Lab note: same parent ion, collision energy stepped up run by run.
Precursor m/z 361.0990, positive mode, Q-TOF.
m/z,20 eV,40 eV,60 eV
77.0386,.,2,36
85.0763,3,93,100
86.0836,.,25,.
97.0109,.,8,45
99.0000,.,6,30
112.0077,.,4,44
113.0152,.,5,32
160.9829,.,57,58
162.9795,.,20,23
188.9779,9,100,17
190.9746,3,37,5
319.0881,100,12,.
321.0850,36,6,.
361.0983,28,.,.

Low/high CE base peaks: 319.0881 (C13H20ClN2O3S+) / 85.0763 (C4H9N2+).
1. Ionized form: [M+H]+
2. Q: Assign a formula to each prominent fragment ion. 319.0881 C13H20ClN2O3S+, 188.9779 C7H6ClO2S+, 160.9829 C6H6ClOS+, 113.0152 C6H6Cl+, 86.0836 C4H10N2+, 85.0763 C4H9N2+, 77.0386 C6H5+
3. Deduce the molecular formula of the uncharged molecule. C15H21ClN2O4S
4. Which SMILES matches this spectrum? CCOc1cc(C)c(Cl)cc1S(=O)(=O)N1CCN(C(C)=O)CC1
